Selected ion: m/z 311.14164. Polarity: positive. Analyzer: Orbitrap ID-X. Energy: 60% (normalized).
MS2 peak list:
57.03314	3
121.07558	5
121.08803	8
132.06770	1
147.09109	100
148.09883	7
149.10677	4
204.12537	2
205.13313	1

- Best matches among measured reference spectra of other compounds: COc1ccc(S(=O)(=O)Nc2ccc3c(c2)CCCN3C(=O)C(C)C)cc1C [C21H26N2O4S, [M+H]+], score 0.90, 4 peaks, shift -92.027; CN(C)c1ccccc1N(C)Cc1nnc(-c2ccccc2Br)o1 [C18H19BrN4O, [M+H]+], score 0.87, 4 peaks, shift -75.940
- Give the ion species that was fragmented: [M+H]+
- What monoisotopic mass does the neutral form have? 310.1351
- Which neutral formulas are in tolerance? C18H18F4 (-0.3 ppm), C10H23ClN6OS (+0.3 ppm), C12H20F2N2O5 (+1.1 ppm), C14H24ClFO4 (-1.1 ppm), C15H22N2O3S (-2.4 ppm); 18 CHNOPSFCl formulas within 5 ppm
- Elemental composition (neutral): C15H22N2O3S
- Top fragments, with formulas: 149.10677 C9H13N2+, 148.09883 C9H12N2+, 147.09109 C9H11N2+, 121.08803 C8H11N+
- Translate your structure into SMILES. O=C(CC)N1CCCc2cc(NS(=O)(=O)C(C)C)ccc21
